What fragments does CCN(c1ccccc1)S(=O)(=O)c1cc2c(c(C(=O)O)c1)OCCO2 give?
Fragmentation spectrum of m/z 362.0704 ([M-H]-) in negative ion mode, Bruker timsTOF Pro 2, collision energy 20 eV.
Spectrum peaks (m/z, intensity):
strong (>30%): 120.083 184.044 318.081
medium (5-30%): 198.000
weak (<5%): 64.970
